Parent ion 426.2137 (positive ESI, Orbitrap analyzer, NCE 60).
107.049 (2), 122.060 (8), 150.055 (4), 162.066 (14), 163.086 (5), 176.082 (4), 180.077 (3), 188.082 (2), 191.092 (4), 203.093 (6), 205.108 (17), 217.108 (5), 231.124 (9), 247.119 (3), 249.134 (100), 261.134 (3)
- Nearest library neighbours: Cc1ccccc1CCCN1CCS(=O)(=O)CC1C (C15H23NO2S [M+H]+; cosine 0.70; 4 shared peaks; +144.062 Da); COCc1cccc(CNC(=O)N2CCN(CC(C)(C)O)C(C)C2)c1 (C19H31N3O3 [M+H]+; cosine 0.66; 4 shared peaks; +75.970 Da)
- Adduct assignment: [M+H]+
- Deduce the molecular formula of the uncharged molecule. C22H27N5O4
- What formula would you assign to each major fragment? 249.134 C12H17N4O2+; 231.124 C12H15N4O+; 217.108 C11H13N4O+; 205.108 C10H13N4O+; 203.093 C10H11N4O+; 162.066 C8H8N3O+; 150.055 C8H8NO2+; 122.060 C7H8NO+
- Which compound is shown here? 2-[5,6-DIMETHYL-2-(MORPHOLIN-4-YL)-4-OXO-3H,4H,5H-PYRROLO[3,2-D]PYRIMIDIN-3-YL]-N-(4-ETHOXYPHENYL)ACETAMIDE
- Structure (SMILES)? CCOc1ccc(NC(=O)Cn2c(N3CCOCC3)nc3cc(C)n(C)c3c2=O)cc1
